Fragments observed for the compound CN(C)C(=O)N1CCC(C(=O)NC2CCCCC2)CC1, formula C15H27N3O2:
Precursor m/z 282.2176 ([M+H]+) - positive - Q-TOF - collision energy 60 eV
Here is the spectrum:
112.076; 1000 C6H10NO+ / 111.093; 42 C6H11N2+ / 110.062; 41 C6H8NO+
95.050; 44 C6H7O+ / 94.066; 445 C6H8N+ / 93.059; 71 C6H7N+
92.051; 30 C6H6N+ / 84.082; 765 C5H10N+ / 84.046; 29 C4H6NO+
83.087; 223 C6H11+ / 82.066; 62 C5H8N+ / 77.039; 83 C6H5+
72.046; 813 C3H6NO+ / 69.071; 61 C5H9+ / 67.056; 21 C5H7+
CCS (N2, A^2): 171.8
